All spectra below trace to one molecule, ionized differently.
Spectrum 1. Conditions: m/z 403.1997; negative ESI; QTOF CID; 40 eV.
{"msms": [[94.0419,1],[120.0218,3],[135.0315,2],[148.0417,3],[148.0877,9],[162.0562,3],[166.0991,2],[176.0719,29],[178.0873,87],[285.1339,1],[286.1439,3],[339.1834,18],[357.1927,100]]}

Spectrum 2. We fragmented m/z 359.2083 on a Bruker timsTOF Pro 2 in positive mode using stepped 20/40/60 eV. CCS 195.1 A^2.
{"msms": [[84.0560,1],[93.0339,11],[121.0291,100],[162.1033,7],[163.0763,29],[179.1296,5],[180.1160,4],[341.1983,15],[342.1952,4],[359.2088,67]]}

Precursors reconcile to 358.2015 from 403.1997 as [M+HCOO]-; 358.2010 from 359.2083 as [M+H]+.
Q: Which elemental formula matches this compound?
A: C19H26N4O3
Q: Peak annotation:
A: from the [M+H]+ precursor, 341.1983 C19H25N4O2+; 163.0763 C10H11O2+; 162.1033 C9H12N3+; 121.0291 C7H5O2+; 93.0339 C6H5O+
Q: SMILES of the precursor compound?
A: CC(C)Oc1ccc(C(=O)NCC2CC(c3nncn3C)CC2O)cc1
